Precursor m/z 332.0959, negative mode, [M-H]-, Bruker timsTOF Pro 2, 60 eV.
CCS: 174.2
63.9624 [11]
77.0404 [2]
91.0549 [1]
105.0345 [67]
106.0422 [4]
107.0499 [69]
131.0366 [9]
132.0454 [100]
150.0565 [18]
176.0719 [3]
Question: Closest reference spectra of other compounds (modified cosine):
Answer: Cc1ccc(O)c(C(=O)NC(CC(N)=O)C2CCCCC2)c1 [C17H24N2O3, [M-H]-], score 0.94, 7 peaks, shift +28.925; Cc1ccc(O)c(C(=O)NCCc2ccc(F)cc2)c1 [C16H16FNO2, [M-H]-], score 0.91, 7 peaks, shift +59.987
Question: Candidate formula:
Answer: C17H19NO4S
Question: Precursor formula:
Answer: C17H18NO4S-
Question: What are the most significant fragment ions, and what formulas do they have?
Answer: 132.0454 C8H6NO-, 107.0499 C7H7O-, 105.0345 C7H5O-
Question: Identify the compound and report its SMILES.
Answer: Cc1ccc(O)c(C(=O)NCCS(=O)(=O)Cc2ccccc2)c1
Question: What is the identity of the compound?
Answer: 2-hydroxy-5-methyl-N-(2-phenylmethanesulfonylethyl)benzamide
